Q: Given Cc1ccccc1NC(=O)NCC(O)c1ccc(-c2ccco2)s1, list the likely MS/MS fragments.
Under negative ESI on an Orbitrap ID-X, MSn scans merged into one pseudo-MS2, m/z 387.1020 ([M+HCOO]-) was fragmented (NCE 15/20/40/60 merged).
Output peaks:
30-100%: m/z 56.9804	84.0090 [C3H2NO2-]	149.0067 [C8H5OS-]	206.0281 [C10H8NO2S-]	234.0226 [C11H8NO3S-]	341.0965 [C18H17N2O3S-]
5-30%: m/z 41.9984 [CNO-]	44.9977	106.0658 [C7H8N-]	120.0041 [C7H4S-]	121.0119 [C7H5S-]
0-5%: m/z 151.0221 [C8H7OS-]	172.0403
